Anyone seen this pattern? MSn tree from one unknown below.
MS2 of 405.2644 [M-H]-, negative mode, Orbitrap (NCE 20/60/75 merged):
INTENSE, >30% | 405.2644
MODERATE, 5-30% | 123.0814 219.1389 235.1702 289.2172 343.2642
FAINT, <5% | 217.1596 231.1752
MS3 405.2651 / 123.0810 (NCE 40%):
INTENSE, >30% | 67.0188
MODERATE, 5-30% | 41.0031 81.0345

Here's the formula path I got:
C24H37O5-, minus C16H26O4 gives C8H11O-
Formula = C24H38O5
Smiles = CC(CCC(=O)O)C1CCC2C3C(=O)CC4CC(O)CCC4(C)C3CC(O)C12C
Name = 3alpha,12alpha-Dihydroxy-7-ketocholanic acid
